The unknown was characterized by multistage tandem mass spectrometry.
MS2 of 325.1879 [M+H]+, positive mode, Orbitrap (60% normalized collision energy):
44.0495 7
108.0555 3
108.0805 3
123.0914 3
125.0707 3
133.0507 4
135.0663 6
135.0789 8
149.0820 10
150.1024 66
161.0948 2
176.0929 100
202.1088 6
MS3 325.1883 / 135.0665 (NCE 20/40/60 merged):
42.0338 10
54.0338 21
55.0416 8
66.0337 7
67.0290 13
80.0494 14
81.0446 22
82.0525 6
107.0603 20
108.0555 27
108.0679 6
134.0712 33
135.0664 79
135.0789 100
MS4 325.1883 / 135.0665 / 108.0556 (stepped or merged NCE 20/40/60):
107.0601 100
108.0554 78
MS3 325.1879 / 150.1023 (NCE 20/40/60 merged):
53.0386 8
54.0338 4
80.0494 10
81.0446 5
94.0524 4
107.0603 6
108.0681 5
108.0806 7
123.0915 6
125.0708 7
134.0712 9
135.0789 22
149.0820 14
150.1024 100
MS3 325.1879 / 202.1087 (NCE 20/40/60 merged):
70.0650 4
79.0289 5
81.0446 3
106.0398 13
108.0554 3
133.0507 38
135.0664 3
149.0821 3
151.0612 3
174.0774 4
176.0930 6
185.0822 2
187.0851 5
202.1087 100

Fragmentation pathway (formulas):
C16H21N8+, minus C10H14N4 gives C6H7N4+, minus CHN gives C5H6N3+
C16H21N8+, minus C8H9N5 gives C8H12N3+
C16H21N8+, minus C6H9N3 gives C10H12N5+
Formula	C16H20N8
Name	6-[4-(5-ethylpyrimidin-2-yl)piperazin-1-yl]-9-methyl-9H-purine
Smiles	CCc1cnc(N2CCN(c3ncnc4c3ncn4C)CC2)nc1
